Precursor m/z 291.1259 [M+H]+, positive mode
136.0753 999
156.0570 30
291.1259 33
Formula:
C16H19ClN2O
Formula, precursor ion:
C16H20ClN2O+
Neutral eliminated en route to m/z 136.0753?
C8H10ClN
Which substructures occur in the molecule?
secondary amine; benzene ring; aryl chloride
Write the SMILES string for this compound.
Cc1nc2c(o1)CCCC2NC(C)c1ccccc1Cl
Instrument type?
Orbitrap ID-X
CE:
NCE 15
